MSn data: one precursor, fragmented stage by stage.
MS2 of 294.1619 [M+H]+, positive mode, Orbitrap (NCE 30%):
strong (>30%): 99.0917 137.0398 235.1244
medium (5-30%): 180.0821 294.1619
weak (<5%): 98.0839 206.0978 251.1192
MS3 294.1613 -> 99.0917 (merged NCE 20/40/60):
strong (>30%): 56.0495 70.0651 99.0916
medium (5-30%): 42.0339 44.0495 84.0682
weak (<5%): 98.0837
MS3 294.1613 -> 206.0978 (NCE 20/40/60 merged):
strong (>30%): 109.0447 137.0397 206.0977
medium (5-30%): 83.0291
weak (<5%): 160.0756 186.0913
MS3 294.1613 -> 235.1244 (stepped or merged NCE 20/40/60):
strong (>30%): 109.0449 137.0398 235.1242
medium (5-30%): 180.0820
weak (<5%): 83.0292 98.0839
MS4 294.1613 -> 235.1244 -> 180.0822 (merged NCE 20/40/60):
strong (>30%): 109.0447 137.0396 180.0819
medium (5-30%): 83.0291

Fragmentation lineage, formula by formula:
C15H21FN3O2+ -(C10H10FNO2)-> C5H11N2+
C15H21FN3O2+ -(C3H8N2O)-> C12H13FNO+
C15H21FN3O2+ -(C2H5NO)-> C13H16FN2O+ -(C3H5N)-> C10H11FNO+
Formula: C15H20FN3O2
Smiles: CNC(=O)CN1CCN(C(=O)c2cc(C)ccc2F)CC1
